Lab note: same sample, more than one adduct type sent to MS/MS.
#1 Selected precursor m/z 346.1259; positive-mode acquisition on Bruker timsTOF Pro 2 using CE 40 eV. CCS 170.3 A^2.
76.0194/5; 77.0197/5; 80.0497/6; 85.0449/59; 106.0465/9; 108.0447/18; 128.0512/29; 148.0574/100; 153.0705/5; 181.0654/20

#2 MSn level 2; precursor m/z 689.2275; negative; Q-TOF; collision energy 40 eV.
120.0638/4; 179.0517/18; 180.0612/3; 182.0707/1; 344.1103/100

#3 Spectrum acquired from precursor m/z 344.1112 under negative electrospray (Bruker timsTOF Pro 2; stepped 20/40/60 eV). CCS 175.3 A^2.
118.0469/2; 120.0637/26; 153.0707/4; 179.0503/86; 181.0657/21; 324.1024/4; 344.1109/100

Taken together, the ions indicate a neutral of 345.1186 from 346.1259 as [M+H]+; 345.1174 from 689.2275 as [2M-H]-; 345.1185 from 344.1112 as [M-H]-.
FORMULA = C19H17F2NO3
FRAGMENTS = from the [M+H]+ precursor, 148.0574 C6H8F2NO+; 128.0512 C6H7FNO+; 108.0447 C6H6NO+; 106.0465 C4H6F2N+; 85.0449 C5H6F+
SMILES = O=C(O)c1ccccc1-c1ccccc1C(=O)N1CCCC(F)(F)C1
